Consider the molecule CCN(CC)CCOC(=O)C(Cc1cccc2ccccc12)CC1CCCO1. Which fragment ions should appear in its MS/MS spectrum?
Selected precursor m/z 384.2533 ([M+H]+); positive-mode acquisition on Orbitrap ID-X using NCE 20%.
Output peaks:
MAJOR: m/z 100.1119 [C6H14N+], 384.2532 [C24H34NO3+]
MODERATE: m/z 249.1274 [C18H17O+], 267.1377 [C18H19O2+]
MINOR: m/z 85.0646 [C5H9O+], 311.1642 [C20H23O3+]
